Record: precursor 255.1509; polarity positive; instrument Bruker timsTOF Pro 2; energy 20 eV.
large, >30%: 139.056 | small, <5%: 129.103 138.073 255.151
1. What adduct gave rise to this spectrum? [M+H]+
2. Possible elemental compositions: C6H19FN8S (-0.5 ppm), C15H23ClO (-0.5 ppm), C13H19FN2O2 (+2.2 ppm); 12 CHNOPSFCl formulas within 10 ppm
3. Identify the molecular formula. C13H19FN2O2
4. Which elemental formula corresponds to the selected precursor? C13H20FN2O2+
5. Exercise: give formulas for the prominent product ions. 139.056 C8H8FO+
6. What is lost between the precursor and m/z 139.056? C5H12N2O
7. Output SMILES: O=C(NC(C)C)N(C)Cc1ccc(OC)c(F)c1
